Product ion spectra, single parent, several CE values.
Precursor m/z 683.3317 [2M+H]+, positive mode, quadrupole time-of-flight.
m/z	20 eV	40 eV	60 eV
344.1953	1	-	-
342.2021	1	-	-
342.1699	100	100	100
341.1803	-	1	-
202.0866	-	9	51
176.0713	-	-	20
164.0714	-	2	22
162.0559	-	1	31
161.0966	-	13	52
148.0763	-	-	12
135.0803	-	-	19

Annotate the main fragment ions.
342.1699 C20H24NO4+, 202.0866 C12H12NO2+, 176.0713 C10H10NO2+, 164.0714 C9H10NO2+, 162.0559 C9H8NO2+, 161.0966 C11H13O+, 148.0763 C9H10NO+, 135.0803 C9H11O+
Neutral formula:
C20H23NO4
Report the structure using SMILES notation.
CCc1ccc(OCC(O)COc2ccc3c(c2)CCC(=O)N3)cc1
